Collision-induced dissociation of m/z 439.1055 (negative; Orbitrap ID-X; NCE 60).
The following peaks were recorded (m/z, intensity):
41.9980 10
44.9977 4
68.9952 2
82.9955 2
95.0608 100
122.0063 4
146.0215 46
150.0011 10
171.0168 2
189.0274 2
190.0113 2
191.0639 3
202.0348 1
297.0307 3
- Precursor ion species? [M+HCOO]-
- What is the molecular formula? C18H17F3N4OS
- Suggested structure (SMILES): Cc1cc(C)n(C(CNC(=O)c2ccc(C(F)(F)F)nc2)c2ccsc2)n1
